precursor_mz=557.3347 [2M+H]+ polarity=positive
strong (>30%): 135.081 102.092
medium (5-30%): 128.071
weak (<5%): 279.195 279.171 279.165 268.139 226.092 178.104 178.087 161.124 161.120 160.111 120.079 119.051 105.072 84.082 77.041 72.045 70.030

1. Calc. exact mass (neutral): 278.1630
2. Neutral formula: C15H22N2O3
3. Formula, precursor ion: C30H45N4O6+
4. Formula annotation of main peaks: 135.081 C9H11O+; 128.071 C6H10NO2+; 102.092 C5H12NO+
5. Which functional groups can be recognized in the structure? methoxy, urea, benzene ring, morpholine
6. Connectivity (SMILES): COc1cc(C)cc(CNC(=O)N2CCOCC2C)c1
7. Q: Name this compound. N-[(3-methoxy-5-methylphenyl)methyl]-3-methylmorpholine-4-carboxamide
8. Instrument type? Bruker timsTOF Pro 2
9. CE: 60 eV
10. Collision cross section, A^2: 235.2
